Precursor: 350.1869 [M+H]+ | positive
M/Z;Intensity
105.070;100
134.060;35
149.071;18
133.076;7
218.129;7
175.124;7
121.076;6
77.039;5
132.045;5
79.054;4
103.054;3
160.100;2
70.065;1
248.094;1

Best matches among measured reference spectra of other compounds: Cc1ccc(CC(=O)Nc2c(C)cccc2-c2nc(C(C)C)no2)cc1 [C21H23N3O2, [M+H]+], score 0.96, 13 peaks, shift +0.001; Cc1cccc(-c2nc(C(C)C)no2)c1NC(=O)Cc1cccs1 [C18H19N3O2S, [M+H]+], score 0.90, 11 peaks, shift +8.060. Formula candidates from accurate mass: C21H23N3O2 (+1.7 ppm), C19H28NO3P (-3.0 ppm), C16H24ClN7 (+4.2 ppm), C12H26F3N3O5 (-8.1 ppm); 41 CHNOPSFCl formulas within 10 ppm. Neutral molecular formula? C21H23N3O2. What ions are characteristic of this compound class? 77.039 = phenyl. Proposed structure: Cc1ccccc1CC(=O)Nc1c(C)cccc1-c1nc(C(C)C)no1. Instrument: Bruker timsTOF Pro 2. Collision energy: 40 eV. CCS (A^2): 180.8.
